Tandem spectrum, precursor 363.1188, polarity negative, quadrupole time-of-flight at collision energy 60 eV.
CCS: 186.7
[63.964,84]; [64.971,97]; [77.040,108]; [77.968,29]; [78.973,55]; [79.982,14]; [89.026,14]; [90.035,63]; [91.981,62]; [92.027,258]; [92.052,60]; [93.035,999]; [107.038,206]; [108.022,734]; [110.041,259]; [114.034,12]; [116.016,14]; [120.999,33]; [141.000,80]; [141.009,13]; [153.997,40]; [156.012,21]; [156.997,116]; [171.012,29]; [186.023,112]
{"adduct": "[M-H]-", "candidate_formulas": "C26H17FO (-0.7 ppm), C18H21FN2O3S (+1.1 ppm), C12H17N10O2P (-3.5 ppm), C10H20ClF3N6O3 (+6.4 ppm); 111 CHNOPSFCl formulas within 10 ppm", "formula": "C18H21FN2O3S", "smiles": "O=S(=O)(NCC1CCN(c2ccc(F)cc2)C1)c1ccccc1OC"}
